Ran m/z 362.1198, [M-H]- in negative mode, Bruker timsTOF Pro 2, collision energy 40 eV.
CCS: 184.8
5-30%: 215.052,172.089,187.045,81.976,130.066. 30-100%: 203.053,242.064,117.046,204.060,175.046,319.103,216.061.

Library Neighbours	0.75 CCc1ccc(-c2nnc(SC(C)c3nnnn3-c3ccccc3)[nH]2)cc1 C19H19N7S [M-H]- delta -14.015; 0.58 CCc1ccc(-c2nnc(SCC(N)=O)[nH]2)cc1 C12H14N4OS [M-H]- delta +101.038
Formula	C18H17N7S
Fragments	216.061 C11H10N3S-, 204.060 C10H10N3S-, 203.053 C10H9N3S-, 172.089 C10H10N3-
Smiles	CCc1ccc(-c2nc(SCc3nnnn3-c3ccccc3)n[nH]2)cc1
